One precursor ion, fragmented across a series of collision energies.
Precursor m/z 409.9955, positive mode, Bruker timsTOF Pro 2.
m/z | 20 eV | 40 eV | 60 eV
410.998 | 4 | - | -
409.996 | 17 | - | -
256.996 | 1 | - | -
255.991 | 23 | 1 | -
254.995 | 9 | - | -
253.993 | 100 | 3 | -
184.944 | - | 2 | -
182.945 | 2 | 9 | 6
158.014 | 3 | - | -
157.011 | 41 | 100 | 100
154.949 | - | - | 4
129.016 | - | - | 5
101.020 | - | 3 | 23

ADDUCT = [M+H]+
FRAGMENTS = 157.011 C7H3F2O2+, 101.020 C5H3F2+
FORMULA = C16H10BrF2N3O3
SMILES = O=C(NCc1noc(-c2cccc(Br)c2)n1)c1c(O)cc(F)cc1F
NAME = N-{[5-(3-bromophenyl)-1,2,4-oxadiazol-3-yl]methyl}-2,4-difluoro-6-hydroxybenzamide
